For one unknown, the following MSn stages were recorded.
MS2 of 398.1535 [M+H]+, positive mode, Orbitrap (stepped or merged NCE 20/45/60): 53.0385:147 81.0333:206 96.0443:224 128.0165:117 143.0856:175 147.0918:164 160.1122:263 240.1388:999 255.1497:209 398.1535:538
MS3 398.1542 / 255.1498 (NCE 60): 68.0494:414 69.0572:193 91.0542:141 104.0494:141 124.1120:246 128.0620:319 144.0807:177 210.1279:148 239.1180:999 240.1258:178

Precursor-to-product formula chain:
C21H24N3O3S+, minus C5H5NO2S gives C16H19N2O+
- Give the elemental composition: C21H23N3O3S
- Structure, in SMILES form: CC(C)c1oc(C2CCCN2S(=O)(=O)c2ccccn2)nc1-c1ccccc1
